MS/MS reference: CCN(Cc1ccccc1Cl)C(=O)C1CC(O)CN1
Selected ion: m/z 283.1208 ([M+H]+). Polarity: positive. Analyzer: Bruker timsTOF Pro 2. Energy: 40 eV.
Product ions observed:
68.0501	63	C4H6N+
86.0606	615	C4H8NO+
125.0157	999	C7H6Cl+
170.0735	75	C9H13ClN+
